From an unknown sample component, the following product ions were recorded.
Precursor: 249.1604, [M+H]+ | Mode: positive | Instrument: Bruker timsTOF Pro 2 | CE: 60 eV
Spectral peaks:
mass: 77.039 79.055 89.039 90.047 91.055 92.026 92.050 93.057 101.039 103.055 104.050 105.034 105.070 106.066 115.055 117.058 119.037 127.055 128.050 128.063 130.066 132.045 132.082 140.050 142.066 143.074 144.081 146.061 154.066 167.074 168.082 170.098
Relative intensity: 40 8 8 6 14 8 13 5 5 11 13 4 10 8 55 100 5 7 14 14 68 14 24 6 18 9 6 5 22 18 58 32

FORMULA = C14H20N2O2
SMILES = c1(C(=O)NCCO)ccccc1NCC1CCC1
